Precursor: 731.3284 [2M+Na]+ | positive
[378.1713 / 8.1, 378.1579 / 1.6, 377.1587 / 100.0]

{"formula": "C19H22N4O3", "instrument": "Bruker timsTOF Pro 2", "collision_energy": "40 eV", "ccs": "275.4"}
